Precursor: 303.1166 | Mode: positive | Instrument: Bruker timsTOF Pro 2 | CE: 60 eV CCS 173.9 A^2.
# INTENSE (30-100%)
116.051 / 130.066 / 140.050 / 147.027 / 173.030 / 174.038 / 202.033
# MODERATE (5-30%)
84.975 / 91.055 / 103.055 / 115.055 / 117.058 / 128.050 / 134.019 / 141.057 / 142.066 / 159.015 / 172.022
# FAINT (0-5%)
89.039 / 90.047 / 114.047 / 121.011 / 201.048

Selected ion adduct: [M+H]+
Write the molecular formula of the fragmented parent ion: C16H19N2O2S+
Give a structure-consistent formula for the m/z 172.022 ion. C10H6NS+
Write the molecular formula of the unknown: C16H18N2O2S
Can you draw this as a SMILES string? Cc1ccccc1-c1nc(C(=O)NC2CCC(O)C2)cs1
What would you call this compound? N-[(1S,3R)-3-hydroxycyclopentyl]-2-(2-methylphenyl)-1,3-thiazole-4-carboxamide
